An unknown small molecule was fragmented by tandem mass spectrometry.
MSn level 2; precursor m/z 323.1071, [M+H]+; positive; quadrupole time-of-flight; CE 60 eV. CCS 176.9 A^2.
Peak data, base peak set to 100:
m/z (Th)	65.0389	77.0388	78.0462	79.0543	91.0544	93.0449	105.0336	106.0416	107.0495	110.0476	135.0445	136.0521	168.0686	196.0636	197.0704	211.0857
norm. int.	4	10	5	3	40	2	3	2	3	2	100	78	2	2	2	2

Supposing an [M+H]+ ion, M works out to 323.1071 - 1.0073 = 322.0998 Da.
We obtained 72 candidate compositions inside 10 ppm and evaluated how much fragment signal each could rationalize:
C13H12F2N6O2 +2.6 ppm, 100%
C15H18N2O4S +3.4 ppm, 100%
C8H13ClF2N10 +5.3 ppm, 100%
Explained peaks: C15H18N2O4S ties C13H12F2N6O2. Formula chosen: C15H18N2O4S (+3.4 ppm, RDBE 8).
MS2 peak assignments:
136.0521 C8H8O2+, loss of C7H11N2O2S
135.0445 C8H7O2+, loss of C7H12N2O2S
107.0495 C7H7O+, loss of C8H12N2O3S
91.0544 C7H7+, loss of C8H12N2O4S; benzyl/tropylium
79.0543 C6H7+, loss of C9H12N2O4S
78.0462 C6H6+, loss of C9H13N2O4S
77.0388 C6H5+, loss of C9H14N2O4S; phenyl
Solution: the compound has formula C15H18N2O4S and SMILES c1cc(S(C)(=O)=O)ncc1NCc1cccc(OC)c1OC.
